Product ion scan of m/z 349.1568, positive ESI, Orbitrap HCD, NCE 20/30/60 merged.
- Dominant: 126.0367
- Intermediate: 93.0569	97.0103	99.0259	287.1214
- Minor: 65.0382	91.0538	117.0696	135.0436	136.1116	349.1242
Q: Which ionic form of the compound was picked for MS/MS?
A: [M+H]+
Q: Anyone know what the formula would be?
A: C18H24N2O3S
Q: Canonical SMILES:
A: O=C(NCCCc1ccccc1)NCC(OCCO)c1cccs1
